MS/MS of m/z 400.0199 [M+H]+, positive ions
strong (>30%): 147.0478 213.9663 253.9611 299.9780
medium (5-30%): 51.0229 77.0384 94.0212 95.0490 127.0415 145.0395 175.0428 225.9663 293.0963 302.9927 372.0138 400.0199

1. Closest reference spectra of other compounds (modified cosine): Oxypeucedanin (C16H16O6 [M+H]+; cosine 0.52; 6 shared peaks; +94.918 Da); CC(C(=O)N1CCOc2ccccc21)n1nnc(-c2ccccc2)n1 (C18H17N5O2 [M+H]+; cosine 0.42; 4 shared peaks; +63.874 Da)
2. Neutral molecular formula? C17H11BrFN5O
3. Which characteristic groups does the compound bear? benzene ring; aryl fluoride; aryl bromide
4. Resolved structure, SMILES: Cc1c(-c2nc(-c3ccccc3)no2)nnn1-c1ccc(Br)cc1F
5. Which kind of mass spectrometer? Orbitrap ID-X, MSn scans merged into one pseudo-MS2
6. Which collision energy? merged NCE 15/20/40/60
